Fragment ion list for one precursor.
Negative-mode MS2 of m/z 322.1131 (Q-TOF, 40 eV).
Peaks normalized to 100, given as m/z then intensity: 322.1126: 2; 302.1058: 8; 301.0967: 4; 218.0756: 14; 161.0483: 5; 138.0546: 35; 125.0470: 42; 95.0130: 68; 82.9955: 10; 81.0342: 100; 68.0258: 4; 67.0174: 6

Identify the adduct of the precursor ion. [M-H]-. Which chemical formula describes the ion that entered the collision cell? C14H17FN5OS-. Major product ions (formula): 125.0470 C4H5N4O-, 95.0130 C3HN3O-, 81.0342 C5H5O-. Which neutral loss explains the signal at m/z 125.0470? C10H12FNS. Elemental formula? C14H18FN5OS. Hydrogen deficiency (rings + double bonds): 8. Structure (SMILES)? CN(CC1CC(F)CN1Cc1cccs1)C(=O)c1nc[nH]n1. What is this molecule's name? N-{[(2S,4S)-4-fluoro-1-[(thiophen-2-yl)methyl]pyrrolidin-2-yl]methyl}-N-methyl-1H-1,2,4-triazole-3-carboxamide.
